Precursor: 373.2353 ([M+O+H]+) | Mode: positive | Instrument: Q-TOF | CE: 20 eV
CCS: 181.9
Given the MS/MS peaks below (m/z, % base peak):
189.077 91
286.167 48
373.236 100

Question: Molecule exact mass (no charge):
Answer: 356.2325
Question: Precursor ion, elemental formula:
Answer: C19H29N6O2+
Question: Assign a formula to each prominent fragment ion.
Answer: 286.167 C15H20N5O+; 189.077 C9H9N4O+
Question: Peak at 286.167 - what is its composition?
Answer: C15H20N5O+
Question: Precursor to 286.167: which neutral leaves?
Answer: C4H9NO
Question: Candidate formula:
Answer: C19H28N6O
Question: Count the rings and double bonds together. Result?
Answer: 9
Question: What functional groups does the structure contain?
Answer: amide; tertiary amine; pyrrolidine; pyrazole
Question: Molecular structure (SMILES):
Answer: Cc1nn(C)c(-n2cccn2)c1C(=O)N1CCCC(N2CCCC2)CC1
